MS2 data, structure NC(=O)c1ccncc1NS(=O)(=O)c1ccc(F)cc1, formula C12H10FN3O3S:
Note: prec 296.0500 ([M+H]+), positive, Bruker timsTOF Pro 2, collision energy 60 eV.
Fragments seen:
78.0337;6 <C5H4N+> / 81.0447;2 / 82.0525;10 / 83.0295;8 / 92.0370;4 <C5H4N2+> / 93.0448;100 <C5H5N2+> / 95.0295;4 <C6H4F+> / 109.0638;21 / 120.0561;3 <C6H6N3+> / 127.0013;3 / 133.0454;18 / 134.0442;4 / 140.0497;7 / 158.0409;3 / 159.0476;3 / 160.0558;3 / 167.0622;2 / 186.0597;12 / 214.0547;3
